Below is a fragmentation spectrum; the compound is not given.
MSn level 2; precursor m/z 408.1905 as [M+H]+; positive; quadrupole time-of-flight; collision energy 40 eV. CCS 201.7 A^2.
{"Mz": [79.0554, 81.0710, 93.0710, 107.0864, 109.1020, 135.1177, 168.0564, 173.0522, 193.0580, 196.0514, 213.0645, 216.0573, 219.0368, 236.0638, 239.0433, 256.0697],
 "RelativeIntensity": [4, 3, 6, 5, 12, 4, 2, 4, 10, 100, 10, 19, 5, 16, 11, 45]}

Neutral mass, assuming [M+H]+: 408.1905 - 1.0073 = 407.1832 Da.
Accurate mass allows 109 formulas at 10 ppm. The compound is C21H24F3N3O2 (+2.9 ppm, 10 rings plus double bonds).
Breaking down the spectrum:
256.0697 C11H9F3N3O+, loss of C10H16O
239.0433 C11H6F3N2O+, loss of C10H19NO
219.0368 C11H5F2N2O+, loss of C10H20FNO
216.0573 C11H7FN3O+, loss of C10H18F2O
213.0645 C10H8F3N2+, loss of C11H17NO2
109.1020 C8H13+, loss of C13H12F3N3O2
Final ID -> O=C(NC1CCC2(CCOCC2)CC1)c1cccc(-n2nccc2C(F)(F)F)c1 | C21H24F3N3O2
